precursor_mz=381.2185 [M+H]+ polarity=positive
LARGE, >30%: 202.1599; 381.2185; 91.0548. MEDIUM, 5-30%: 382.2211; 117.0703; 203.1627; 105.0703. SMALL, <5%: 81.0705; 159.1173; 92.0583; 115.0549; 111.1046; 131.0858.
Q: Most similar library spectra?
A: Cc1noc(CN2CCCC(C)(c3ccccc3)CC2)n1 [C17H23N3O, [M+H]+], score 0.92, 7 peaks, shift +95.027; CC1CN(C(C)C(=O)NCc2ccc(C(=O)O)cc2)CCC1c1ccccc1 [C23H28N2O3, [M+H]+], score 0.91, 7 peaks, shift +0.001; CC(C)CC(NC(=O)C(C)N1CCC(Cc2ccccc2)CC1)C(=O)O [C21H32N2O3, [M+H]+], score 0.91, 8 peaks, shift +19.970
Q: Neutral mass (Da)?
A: 380.2100
Q: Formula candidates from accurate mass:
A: C16H34ClN4O2P (+1.1 ppm), C15H30ClFN6O2 (+2.5 ppm), C17H30F2N2O5 (-2.8 ppm), C23H28N2O3 (+3.2 ppm), C20H29F5O (-6.9 ppm); 52 CHNOPSFCl formulas within 10 ppm
Q: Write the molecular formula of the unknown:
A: C23H28N2O3
Q: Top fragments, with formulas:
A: 202.1599 C14H20N+, 117.0703 C9H9+, 105.0703 C8H9+, 91.0548 C7H7+, 81.0705 C6H9+
Q: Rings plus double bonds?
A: 11
Q: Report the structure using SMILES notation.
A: CC(C(=O)NCc1ccc(C(=O)O)cc1)N1CCCC(C)(c2ccccc2)C1
Q: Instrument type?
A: Bruker timsTOF Pro 2
Q: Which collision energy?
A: 20/40/60 eV combined
Q: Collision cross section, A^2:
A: 197.8
